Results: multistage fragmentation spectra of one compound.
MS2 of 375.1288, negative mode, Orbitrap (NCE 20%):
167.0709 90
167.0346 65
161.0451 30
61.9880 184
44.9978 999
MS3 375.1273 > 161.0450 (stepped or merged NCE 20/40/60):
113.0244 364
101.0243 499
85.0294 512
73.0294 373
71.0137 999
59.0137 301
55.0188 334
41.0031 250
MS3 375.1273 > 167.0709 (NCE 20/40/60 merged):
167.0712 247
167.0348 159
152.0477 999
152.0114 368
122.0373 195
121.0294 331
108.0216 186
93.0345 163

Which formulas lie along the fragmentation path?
C16H23O10- -(C10H14O5)-> C6H9O5-
C16H23O10- -(C7H12O7)-> C9H11O3-
{"adduct": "[M+HCOO]-", "formula": "C15H22O8", "class": "Organic oxygen compounds > Organooxygen compounds > Carbohydrates and carbohydrate conjugates", "np_class": "Shikimates and Phenylpropanoids; Phenylethanoids (C6-C2); Phenylethanoids", "name": "Homovanillyl alcohol 4-O-glucoside", "smiles": "COc1cc(CCO)ccc1OC1OC(CO)C(O)C(O)C1O"}
